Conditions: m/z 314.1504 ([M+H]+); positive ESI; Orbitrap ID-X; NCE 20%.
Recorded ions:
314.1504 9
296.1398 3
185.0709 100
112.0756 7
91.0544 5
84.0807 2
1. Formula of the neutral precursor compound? C17H19N3O3
2. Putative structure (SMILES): O=C(O)C1CCCN(C(=O)c2cnn(Cc3ccccc3)c2)C1
